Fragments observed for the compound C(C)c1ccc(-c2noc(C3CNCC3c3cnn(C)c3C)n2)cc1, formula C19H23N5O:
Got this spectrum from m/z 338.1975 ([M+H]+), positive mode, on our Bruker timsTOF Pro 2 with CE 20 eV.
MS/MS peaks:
109.077:35 C6H9N2+;138.103:8 C7H12N3+;149.108:3 C9H13N2+;150.103:53 C8H12N3+;163.087:13;192.114:51;267.161:6 C16H19N4+;309.172:28 C18H21N4O+;338.198:100 C19H24N5O+
CCS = 193.7
